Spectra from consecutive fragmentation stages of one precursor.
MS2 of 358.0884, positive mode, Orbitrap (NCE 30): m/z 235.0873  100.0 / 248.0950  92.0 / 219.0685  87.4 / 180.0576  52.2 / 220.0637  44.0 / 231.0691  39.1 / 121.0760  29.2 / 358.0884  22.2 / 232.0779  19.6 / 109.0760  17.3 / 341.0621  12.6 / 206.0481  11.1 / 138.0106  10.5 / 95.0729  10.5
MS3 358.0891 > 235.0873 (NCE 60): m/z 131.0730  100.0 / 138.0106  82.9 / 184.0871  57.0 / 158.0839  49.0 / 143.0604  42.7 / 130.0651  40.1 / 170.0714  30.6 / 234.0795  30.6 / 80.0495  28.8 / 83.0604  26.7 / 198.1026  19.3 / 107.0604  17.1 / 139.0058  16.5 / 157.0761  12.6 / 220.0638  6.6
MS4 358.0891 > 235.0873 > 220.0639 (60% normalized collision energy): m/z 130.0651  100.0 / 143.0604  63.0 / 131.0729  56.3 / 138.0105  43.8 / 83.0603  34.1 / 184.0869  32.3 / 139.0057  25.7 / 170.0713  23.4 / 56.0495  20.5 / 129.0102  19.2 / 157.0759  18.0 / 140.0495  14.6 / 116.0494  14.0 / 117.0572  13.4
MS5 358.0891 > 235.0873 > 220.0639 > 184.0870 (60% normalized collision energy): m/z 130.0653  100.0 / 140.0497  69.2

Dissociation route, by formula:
C17H17ClN5S+ -(C5H3N2S)-> C12H14ClN3+ -(CH3)-> C11H11ClN3+ -(ClH)-> C11H10N3+
ADDUCT: [M+H]+
FORMULA: C17H16ClN5S
SMILES: CC(C)c1c(NCc2nc(C#N)cs2)cnn1-c1ccccc1Cl
